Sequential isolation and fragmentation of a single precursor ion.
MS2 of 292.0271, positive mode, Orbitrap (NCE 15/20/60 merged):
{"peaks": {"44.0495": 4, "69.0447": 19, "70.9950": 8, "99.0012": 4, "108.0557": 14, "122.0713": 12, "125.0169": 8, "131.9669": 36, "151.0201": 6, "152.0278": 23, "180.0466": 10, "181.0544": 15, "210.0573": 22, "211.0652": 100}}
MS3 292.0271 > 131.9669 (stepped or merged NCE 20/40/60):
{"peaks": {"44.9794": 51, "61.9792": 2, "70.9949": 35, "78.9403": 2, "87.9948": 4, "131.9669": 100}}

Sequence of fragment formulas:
C8H11ClN5O3S+ -(C4H8N4O3)-> C4H3ClNS+
Question: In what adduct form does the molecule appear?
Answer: [M+H]+
Question: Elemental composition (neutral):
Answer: C8H10ClN5O3S
Question: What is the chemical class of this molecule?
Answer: Organoheterocyclic compounds > Azoles > Thiazoles
Question: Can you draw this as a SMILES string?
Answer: CN1COCN(Cc2cnc(Cl)s2)C1=N[N+](=O)[O-]
Question: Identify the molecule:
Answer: Thiamethoxam
